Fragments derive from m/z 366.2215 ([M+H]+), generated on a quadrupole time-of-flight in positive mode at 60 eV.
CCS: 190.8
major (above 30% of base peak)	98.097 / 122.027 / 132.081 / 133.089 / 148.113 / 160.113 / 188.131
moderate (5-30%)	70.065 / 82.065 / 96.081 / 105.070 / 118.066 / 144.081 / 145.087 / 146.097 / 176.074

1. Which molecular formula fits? C19H31N3O2S
2. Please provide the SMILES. Cc1cccc(N2CCN(CC3CCCN(S(C)(=O)=O)C3)CC2)c1C
